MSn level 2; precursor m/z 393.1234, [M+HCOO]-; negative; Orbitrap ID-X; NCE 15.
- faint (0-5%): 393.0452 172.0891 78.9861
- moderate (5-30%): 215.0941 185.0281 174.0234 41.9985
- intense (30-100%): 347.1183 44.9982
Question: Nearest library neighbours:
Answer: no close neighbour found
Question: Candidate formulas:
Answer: C16H20N4O3S (-1.2 ppm), C10H19F3N4O6 (-1.4 ppm), C10H21N8O2PS (+1.8 ppm), C11H24O12 (-4.5 ppm); 41 CHNOPSFCl formulas within 5 ppm
Question: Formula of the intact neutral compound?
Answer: C16H20N4O3S
Question: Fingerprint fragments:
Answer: 41.9985 = cyanate
Question: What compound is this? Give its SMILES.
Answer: c1(-n2nc(NC(=O)NC3(C)CCS(=O)(=O)C3)cc2C)ccccc1
